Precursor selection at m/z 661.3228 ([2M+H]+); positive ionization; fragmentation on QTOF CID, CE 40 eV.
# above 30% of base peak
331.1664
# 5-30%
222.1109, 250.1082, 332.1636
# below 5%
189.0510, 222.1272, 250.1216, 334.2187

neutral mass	330.1580
formula	C18H22N2O4
smiles	COc1ccc2c(CC(=O)N3CCOC4(CCNC4)C3)coc2c1
